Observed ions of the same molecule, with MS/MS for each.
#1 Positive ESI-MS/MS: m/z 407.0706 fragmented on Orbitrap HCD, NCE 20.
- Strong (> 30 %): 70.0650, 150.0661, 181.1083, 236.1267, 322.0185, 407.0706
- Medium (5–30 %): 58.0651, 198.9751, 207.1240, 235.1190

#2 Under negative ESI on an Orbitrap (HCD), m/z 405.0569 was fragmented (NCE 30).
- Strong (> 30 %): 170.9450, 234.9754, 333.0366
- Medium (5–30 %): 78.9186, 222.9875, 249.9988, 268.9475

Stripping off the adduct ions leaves 406.0633 from 407.0706 as [M+H]+; 406.0642 from 405.0569 as [M-H]-.
1. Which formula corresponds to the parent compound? C17H19BrN4O3
2. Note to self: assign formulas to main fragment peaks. from the [M+H]+ precursor, 322.0185 C13H13BrN3O2+; 207.1240 C10H15N4O+; 181.1083 C8H13N4O+; 150.0661 C7H8N3O+; 70.0650 C4H8N+
3. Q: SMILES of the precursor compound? CC(Oc1ccc(Br)cc1)C(=O)Nc1cnn(CC(=O)NC2CC2)c1
